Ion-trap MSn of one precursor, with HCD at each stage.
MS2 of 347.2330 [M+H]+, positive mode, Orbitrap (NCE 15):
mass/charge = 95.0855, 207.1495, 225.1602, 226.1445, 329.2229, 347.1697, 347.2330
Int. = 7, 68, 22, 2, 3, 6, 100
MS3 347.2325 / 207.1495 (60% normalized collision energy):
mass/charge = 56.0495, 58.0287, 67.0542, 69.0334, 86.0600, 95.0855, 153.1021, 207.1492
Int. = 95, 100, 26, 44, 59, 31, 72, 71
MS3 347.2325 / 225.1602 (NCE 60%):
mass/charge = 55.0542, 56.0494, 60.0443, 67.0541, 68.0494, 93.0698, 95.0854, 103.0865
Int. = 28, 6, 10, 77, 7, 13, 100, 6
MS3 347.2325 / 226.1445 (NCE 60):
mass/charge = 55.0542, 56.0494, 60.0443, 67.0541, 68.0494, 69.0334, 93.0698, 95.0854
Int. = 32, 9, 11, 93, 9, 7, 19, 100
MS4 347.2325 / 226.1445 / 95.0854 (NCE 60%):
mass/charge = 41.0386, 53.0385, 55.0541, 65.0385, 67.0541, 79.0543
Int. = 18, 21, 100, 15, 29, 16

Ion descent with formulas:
C20H31N2O3+, minus C8H12O2 gives C12H19N2O+
C20H31N2O3+, minus C8H10O gives C12H21N2O2+
1. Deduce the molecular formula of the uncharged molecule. C20H30N2O3
2. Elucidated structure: C1(NC(=O)C2CCC=CCC2)COCC1NC(=O)C1CCC=CCC1
